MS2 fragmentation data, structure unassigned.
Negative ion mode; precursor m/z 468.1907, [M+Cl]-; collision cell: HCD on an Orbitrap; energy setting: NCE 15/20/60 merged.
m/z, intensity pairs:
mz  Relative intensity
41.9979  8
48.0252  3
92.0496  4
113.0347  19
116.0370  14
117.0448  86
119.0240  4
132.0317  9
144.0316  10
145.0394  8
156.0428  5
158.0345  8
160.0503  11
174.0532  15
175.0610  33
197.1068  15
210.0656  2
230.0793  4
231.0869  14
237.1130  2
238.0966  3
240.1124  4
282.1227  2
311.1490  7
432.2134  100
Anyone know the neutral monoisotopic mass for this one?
433.2226
What's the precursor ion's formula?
C23H27ClN7O2-
Telltale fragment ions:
41.9979 = cyanate
Molecular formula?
C23H27N7O2
Structural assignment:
CCC(=O)NNC(=O)c1ccc(-n2nnnc2C2(Nc3ccccc3)CCCCC2)cc1
Molecule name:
4-[5-(1-anilinocyclohexyl)tetrazol-1-yl]-N'-propanoylbenzohydrazide
